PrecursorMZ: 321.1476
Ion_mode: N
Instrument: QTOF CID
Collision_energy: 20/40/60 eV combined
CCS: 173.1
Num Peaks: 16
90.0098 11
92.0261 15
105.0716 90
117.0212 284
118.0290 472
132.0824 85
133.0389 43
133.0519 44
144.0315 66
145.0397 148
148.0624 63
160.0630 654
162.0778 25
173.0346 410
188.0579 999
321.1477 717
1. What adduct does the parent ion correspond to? [M-H]-
2. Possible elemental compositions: C14H27O6P (+1.1 ppm), C17H18N6O (+2.1 ppm), C13H23FN2O6 (+2.7 ppm), C15H28FO2PS (+5.3 ppm), C16H22N2O5 (+6.2 ppm); 39 CHNOPSFCl formulas within 10 ppm
3. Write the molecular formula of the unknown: C17H18N6O
4. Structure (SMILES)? CN(CC(=O)NCC1Cc2ccccc21)c1ncnc2nc[nH]c12
